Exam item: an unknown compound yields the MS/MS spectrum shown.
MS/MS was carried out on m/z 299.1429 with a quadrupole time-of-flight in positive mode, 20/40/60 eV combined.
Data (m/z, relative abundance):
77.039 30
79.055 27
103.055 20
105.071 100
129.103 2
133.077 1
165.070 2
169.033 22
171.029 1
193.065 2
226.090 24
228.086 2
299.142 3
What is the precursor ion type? [M+H]+. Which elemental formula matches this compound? C14H22N2O3S. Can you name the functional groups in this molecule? amide, sulfonamide, benzene ring. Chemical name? N-ethyl-2-(N-ethyl-2,4-dimethylbenzenesulfonamido)acetamide. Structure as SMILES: CCNC(=O)CN(CC)S(=O)(=O)c1ccc(C)cc1C.
